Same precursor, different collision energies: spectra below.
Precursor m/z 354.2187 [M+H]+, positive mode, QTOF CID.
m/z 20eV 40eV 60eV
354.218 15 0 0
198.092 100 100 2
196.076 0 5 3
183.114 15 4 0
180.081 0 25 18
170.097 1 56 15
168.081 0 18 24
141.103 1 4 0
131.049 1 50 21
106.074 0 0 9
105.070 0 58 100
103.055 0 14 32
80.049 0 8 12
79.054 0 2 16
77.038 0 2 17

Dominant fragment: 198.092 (C13H12NO+) at low energy, 105.070 (C8H9+) at high energy.
Fragments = 198.092 C13H12NO+, 183.114 C9H15N2O2+, 180.081 C13H10N+, 170.097 C12H12N+, 168.081 C12H10N+, 105.070 C8H9+, 103.055 C8H7+, 80.049 C5H6N+
Formula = C21H27N3O2
Smiles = c1cccc(CCn2cccc2C(=O)N2CCC(CNC(C)=O)CC2)c1
